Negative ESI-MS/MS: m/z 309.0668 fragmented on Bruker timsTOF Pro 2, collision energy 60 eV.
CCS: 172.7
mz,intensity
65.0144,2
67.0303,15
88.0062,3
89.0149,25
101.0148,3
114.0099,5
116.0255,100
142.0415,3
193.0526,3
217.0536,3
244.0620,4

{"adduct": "[M-H]-", "neutral_mass": "310.0734", "precursor_ion": "C15H10ClN6-", "fragments": "116.0255 C6H2N3-, 89.0149 C5HN2-, 67.0303 C3H3N2-", "formula": "C15H11ClN6", "rdbe": "13", "groups": "aniline nitrogen; nitrile; pyridine; pyrazole; aryl chloride", "smiles": "N#Cc1cnc(NCc2ccc(-n3cccn3)nc2)c(Cl)c1", "name": "5-chloro-6-({[6-(1H-pyrazol-1-yl)pyridin-3-yl]methyl}amino)pyridine-3-carbonitrile"}
